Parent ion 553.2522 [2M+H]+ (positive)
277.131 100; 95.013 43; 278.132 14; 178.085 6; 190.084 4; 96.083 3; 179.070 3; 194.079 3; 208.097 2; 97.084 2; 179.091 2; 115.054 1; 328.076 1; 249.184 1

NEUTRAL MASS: 276.1222
FORMULA: C13H16N4O3
SMILES: N1(C(=O)c2ccoc2)CCCC(O)(Cn2ccnn2)C1
INSTRUMENT: Bruker timsTOF Pro 2
COLLISION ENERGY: 20/40/60 eV combined
CCS: 210.8
